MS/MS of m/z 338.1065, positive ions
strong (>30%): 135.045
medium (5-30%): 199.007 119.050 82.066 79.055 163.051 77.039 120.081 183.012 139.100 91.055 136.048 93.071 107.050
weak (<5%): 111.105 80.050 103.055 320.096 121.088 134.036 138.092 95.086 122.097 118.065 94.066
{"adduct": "[M+H]+", "neutral_mass": "337.0984", "formula": "C16H19NO5S", "fragments": "199.007 C8H7O4S+; 135.045 C8H7O2+; 119.050 C8H7O+; 82.066 C5H8N+; 79.055 C6H7+", "smiles": "Cc1ccc(S(=O)(=O)N2CC3C4CCC(O4)C3C2)cc1C(=O)O", "instrument": "Bruker timsTOF Pro 2", "collision_energy": "40 eV", "ccs": "174.6"}
